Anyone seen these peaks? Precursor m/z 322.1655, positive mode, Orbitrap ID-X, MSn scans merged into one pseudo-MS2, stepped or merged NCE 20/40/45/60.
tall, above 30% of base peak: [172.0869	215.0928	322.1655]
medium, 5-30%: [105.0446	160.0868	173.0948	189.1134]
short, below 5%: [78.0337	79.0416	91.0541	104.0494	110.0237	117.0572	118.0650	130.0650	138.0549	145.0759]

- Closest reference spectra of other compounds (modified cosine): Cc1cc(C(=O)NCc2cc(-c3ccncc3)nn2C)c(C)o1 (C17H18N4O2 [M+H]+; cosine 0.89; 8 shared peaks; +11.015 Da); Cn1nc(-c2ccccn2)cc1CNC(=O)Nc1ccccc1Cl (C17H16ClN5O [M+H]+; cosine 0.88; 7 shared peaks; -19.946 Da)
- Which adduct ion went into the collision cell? [M+H]+
- Neutral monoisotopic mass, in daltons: 321.1590
- Candidate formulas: C13H19F4N5 (+1.8 ppm), C10H20F5N5O (-1.8 ppm), C18H19N5O (-2.3 ppm), C12H24ClF4N3 (-3.9 ppm); 12 CHNOPSFCl formulas within 5 ppm
- Empirical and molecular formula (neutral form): C18H19N5O
- Major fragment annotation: 215.0928 C11H11N4O+, 189.1134 C10H13N4+, 173.0948 C10H11N3+, 172.0869 C10H10N3+, 160.0868 C9H10N3+
- Structural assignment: Cn1nc(-c2ccncc2)cc1CNC(=O)Nc1ccccc1C
